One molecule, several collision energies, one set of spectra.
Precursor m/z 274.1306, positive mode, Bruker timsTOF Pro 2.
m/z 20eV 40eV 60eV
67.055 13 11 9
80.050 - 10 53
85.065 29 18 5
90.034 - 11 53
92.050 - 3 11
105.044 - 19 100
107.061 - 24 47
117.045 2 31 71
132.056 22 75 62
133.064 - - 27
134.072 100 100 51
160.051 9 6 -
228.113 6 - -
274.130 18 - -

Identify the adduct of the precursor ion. [M+H]+
Empirical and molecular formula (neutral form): C13H15N5O2
Suggested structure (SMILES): C1CC(C(=O)Nc2cccc(-n3cnnn3)c2)CCO1
Best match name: N-[3-(1H-1,2,3,4-tetrazol-1-yl)phenyl]oxane-4-carboxamide
